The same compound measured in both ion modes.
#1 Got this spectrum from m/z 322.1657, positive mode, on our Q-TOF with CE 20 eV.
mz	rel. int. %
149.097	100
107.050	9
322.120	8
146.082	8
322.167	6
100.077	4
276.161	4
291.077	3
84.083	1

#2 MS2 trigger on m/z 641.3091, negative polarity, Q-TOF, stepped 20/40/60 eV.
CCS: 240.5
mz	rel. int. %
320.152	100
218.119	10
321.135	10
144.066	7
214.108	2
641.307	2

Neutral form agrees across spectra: 321.1584 from 322.1657 as [M+H]+, 321.1582 from 641.3091 as [2M-H]-.
FORMULA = C17H23NO5
FRAGMENTS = from the [2M-H]- precursor, 320.152 C17H22NO5-; 218.119 C13H16NO2-; 144.066 C6H10NO3-
SMILES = CC(C)(Cc1ccc(O)cc1)C(=O)N1CCOC(C)(C(=O)O)C1
NAME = 4-[3-(4-hydroxyphenyl)-2,2-dimethylpropanoyl]-2-methylmorpholine-2-carboxylic acid
